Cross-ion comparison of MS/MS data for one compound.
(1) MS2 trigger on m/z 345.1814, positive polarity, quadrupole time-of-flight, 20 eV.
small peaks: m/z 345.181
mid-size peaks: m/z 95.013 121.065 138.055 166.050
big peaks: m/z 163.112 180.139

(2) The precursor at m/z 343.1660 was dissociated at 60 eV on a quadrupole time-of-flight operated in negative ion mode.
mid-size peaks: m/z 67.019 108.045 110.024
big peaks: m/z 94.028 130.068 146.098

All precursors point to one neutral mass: 344.1741 from 345.1814 as [M+H]+; 344.1733 from 343.1660 as [M-H]-.
1. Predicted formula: C19H24N2O4
2. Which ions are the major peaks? from the [M-H]- precursor, 146.098 C10H12N-; 110.024 C5H4NO2-; 108.045 C6H6NO-; 94.028 C5H4NO-; 67.019 C4H3O-
3. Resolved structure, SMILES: COc1ccccc1C(C)(C)CNC(=O)C(C)NC(=O)c1ccoc1
